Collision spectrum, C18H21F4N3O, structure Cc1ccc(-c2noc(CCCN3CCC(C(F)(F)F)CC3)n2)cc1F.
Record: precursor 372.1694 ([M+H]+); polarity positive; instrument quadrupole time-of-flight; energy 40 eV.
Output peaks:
strong (>30%): 152.069 [C6H9F3N+] 177.046 [C9H6FN2O+] 219.093 [C12H12FN2O+] 222.110
medium (5-30%): 71.050 154.084 [C6H11F3N+] 166.085 [C7H11F3N+]
CCS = 178.2
